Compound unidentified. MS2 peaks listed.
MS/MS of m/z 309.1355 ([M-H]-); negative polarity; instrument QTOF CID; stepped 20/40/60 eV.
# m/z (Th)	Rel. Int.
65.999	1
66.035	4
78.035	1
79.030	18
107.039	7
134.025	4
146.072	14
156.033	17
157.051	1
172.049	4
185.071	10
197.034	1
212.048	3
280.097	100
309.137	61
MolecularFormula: C17H18N4O2. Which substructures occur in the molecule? amide, benzene ring, pyrazole. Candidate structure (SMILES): CCOc1ccc(NC(=O)c2cnn(C)c2-n2cccc2)cc1.
